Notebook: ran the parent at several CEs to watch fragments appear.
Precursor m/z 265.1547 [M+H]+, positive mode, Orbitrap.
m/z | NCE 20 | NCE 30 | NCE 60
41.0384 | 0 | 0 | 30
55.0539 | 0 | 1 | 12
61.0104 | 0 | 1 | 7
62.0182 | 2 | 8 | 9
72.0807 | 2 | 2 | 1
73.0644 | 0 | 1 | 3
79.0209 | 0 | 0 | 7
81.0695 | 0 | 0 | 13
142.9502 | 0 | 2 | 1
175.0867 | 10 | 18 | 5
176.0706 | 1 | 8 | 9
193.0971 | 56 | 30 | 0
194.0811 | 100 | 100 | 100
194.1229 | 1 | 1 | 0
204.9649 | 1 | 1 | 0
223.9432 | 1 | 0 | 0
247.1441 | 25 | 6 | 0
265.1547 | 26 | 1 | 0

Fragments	247.1441 C14H19N2O2+; 194.0811 C10H12NO3+; 193.0971 C10H13N2O2+; 175.0867 C10H11N2O+; 55.0539 C4H7+; 41.0384 C3H5+
Formula	C14H20N2O3
Smiles	Cc1cc(=O)c(C(=O)NC(C)(C)CO)cn1C1CC1
Name	1-cyclopropyl-N-(1-hydroxy-2-methylpropan-2-yl)-6-methyl-4-oxo-1,4-dihydropyridine-3-carboxamide
